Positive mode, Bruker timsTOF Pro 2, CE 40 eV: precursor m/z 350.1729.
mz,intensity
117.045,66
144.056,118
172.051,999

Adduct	[M+H]+
Candidate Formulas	C15H28NO6P (+0.6 ppm), C20H22F3NO (+0.8 ppm), C18H19N7O (+1.5 ppm); 50 CHNOPSFCl formulas within 10 ppm
Formula	C18H19N7O
Precursor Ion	C18H20N7O+
Fragments	172.051 C9H6N3O+, 144.056 C8H6N3+, 117.045 C7H5N2+
Groups	amide; pyridine; pyrazole
Smiles	O=C(c1ccc(-n2cccn2)nc1)N1CCCN(c2cccnn2)CC1
